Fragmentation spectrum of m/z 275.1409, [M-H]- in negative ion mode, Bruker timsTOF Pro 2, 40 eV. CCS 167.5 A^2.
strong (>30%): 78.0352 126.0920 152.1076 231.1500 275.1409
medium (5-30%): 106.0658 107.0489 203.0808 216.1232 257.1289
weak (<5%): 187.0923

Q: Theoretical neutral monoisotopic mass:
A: 276.1474
Q: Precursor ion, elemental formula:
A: C15H19N2O3-
Q: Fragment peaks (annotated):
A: 257.1289 C15H17N2O2-, 231.1500 C14H19N2O-, 152.1076 C9H14NO-, 126.0920 C7H12NO-, 78.0352 C5H4N-
Q: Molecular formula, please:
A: C15H20N2O3
Q: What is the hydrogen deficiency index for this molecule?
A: 7
Q: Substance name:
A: (1r,4r)-4-{[1-(pyridin-3-yl)ethyl]carbamoyl}cyclohexane-1-carboxylic acid
Q: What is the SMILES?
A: CC(NC(=O)C1CCC(C(=O)O)CC1)c1cccnc1
